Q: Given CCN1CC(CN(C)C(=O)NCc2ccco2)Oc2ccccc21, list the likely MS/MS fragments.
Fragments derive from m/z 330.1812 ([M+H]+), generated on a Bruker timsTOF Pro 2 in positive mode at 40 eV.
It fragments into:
148.0767,100% [C9H10NO+] 174.0923,98% [C11H12NO+] 81.0339,61% [C5H5O+] 176.1078,59% [C11H14NO+] 120.0451,18% [C7H6NO+] 146.0608,16% [C9H8NO+] 150.0925,16% [C9H12NO+] 254.1174,13% 207.1495,9% [C12H19N2O+] 147.0681,9% [C9H9NO+] 164.1079,9% [C10H14NO+] 136.0763,5% [C8H10NO+] 122.0615,5% [C7H8NO+] 134.0605,4% [C8H8NO+] 158.0976,4% [C11H12N+] 160.0762,4% [C10H10NO+]
CCS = 173.7
